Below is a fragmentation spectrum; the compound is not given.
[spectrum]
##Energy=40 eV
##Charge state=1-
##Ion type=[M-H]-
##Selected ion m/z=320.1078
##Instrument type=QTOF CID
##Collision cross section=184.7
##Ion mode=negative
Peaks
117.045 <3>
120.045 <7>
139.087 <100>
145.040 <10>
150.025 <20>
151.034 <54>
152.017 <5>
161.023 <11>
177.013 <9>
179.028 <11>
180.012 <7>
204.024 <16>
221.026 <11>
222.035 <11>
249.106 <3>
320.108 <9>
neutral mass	321.1147
formula	C15H19N3O3S
rdbe	8
smiles	CCC(C)CC(=O)Nc1nc(-c2cc(C(N)=O)oc2C)cs1
